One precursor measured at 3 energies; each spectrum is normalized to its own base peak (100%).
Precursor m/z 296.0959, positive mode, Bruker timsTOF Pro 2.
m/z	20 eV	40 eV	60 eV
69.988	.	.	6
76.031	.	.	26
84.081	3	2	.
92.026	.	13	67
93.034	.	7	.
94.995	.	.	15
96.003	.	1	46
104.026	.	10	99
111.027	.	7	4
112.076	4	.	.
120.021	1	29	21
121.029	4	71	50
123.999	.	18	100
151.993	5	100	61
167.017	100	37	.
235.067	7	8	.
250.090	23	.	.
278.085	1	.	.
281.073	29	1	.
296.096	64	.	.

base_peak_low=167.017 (C8H7O2S+); base_peak_high=123.999 (C6H4OS+)
So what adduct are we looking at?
[M+H]+
Write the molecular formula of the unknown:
C14H17NO4S
Which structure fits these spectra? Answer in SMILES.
C1CN(C(=O)c2ccc(S(C)=O)cc2)CC1(C)C(=O)O
